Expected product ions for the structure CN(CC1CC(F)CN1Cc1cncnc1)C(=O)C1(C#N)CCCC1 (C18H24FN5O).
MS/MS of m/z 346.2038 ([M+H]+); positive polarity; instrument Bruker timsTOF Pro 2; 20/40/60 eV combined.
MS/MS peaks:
346.2045 100
194.1094 58
93.0451 48
252.1514 34
95.0608 27
165.1024 9
80.0499 8
174.1024 8
215.1178 6
66.0342 6
122.0715 5
94.0654 5
67.0547 4
68.0498 4
232.1444 3
Ion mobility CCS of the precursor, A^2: 180.9
